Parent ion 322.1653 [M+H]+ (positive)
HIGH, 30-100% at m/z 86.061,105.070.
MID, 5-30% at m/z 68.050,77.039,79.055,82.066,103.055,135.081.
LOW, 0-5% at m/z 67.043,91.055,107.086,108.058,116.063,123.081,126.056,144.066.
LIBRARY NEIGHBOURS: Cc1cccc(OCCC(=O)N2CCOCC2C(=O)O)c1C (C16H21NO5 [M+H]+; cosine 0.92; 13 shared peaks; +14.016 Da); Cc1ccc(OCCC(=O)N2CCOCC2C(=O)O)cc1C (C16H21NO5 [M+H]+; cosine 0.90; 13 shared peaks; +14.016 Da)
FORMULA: C17H23NO5
FRAGMENTS: 105.070 C8H9+; 86.061 C4H8NO+; 79.055 C6H7+; 77.039 C6H5+; 68.050 C4H6N+
RDBE: 7
SMILES: COC(=O)C1CC(O)CN1C(=O)CCOc1cccc(C)c1C
INSTRUMENT: Bruker timsTOF Pro 2
COLLISION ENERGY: 60 eV
CCS: 180.0
